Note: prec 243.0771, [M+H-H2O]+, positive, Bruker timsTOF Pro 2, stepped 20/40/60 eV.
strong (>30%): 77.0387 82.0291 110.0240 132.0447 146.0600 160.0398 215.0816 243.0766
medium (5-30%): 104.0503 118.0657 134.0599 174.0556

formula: C13H12N2O4
smiles: Cc1cc(C(=O)Nc2ccc(C)c(C(=O)O)c2)on1
